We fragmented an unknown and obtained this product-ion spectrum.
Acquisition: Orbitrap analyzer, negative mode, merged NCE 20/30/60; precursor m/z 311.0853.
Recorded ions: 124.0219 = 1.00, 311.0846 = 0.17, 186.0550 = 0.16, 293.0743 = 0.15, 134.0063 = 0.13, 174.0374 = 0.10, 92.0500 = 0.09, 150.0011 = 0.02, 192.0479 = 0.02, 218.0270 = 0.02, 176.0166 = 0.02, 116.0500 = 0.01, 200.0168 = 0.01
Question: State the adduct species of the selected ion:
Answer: [M-H]-
Question: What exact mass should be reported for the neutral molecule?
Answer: 312.0932
Question: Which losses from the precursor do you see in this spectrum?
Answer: H2O (water) to 293.0743
Question: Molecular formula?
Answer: C17H16N2O2S
Question: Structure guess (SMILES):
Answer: c1ccc2c(c1)NC(=O)C(CC(=O)Nc1ccccc1)CS2
